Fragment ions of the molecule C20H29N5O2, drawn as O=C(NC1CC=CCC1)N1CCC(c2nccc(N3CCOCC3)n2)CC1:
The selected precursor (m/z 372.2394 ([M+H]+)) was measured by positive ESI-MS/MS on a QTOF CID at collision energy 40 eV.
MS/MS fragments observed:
275.1511   999 <C14H19N4O2+>, 232.1451   262 <C13H18N3O+>, 249.1718   178 <C13H21N4O+>, 247.1560   43 <C13H19N4O+>
